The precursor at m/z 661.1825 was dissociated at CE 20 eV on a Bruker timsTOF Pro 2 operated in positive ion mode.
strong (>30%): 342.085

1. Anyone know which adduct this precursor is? [2M+Na]+
2. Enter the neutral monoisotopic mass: 319.0968
3. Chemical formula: C15H14FN3O4
